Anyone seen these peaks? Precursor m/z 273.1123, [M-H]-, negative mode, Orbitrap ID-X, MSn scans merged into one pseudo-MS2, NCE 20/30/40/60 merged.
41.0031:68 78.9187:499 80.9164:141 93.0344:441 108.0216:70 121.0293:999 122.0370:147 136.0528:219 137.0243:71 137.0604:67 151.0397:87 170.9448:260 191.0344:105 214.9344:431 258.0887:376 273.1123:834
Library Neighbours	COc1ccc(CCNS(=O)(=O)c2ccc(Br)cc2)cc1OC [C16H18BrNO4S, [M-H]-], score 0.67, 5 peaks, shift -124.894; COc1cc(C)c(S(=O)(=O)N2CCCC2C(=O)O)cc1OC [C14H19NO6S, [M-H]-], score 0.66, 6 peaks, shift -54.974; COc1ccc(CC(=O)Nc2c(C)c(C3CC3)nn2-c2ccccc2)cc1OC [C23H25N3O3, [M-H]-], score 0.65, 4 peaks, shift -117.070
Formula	C16H18O4
Fragments	258.0887 C15H14O4-, 137.0604 C8H9O2-, 136.0528 C8H8O2-, 122.0370 C7H6O2-, 121.0293 C7H5O2-, 108.0216 C6H4O2-, 93.0344 C6H5O-
Class	Phenylpropanoids and polyketides / Stilbenes
Groups	phenol, methoxy, benzene ring
Name	Gigantol
Smiles	COc1cc(O)cc(CCc2ccc(OC)c(O)c2)c1
Reported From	Dendrobium nobile, Cannabis sativa, among others
